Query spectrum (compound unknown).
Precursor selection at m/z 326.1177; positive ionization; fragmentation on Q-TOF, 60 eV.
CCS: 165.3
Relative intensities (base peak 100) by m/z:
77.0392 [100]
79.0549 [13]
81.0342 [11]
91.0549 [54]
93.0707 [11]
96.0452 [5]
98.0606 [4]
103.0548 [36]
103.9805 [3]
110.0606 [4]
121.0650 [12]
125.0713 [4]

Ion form [M+H]+; neutral M computed as 326.1177 - 1.0073 = 325.1104.
Accurate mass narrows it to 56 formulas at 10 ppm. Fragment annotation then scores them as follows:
C13H17FN5O2P +0.1 ppm, 100%
C14H17ClFN5O -0.4 ppm, 100%
C11H20FN3O5S -1.1 ppm, 100%
C14H19N3O4S +2.4 ppm, 100%
Rather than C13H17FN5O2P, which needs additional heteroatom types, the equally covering C14H19N3O4S is selected (+2.4 ppm, RDBE 7).
Fragments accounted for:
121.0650 C8H9O+, loss of C6H11N3O3S
103.0548 C8H7+, loss of C6H13N3O4S
91.0549 C7H7+, loss of C7H13N3O4S
79.0549 C6H7+, loss of C8H13N3O4S
77.0392 C6H5+, loss of C8H15N3O4S
Proposed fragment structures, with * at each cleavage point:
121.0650 *CCCC(*)c1ccco1
What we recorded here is N-[(3-ethyl-1,2-oxazol-5-yl)methyl]-2-(furan-2-yl)pyrrolidine-1-sulfonamide, with formula C14H19N3O4S and SMILES N(Cc1cc(CC)no1)S(=O)(=O)N1CCCC1c1ccco1.
